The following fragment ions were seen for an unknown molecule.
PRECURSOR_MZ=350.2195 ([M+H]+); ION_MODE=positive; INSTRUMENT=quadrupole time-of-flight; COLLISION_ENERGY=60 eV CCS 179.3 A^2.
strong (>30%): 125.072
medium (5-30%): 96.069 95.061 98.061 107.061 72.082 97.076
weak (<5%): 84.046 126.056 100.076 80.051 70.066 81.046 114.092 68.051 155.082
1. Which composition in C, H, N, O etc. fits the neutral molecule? C17H27N5O3
2. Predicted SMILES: c1cnn(C)c1C1C(CNCc2cc(COC)on2)OCCN1CC
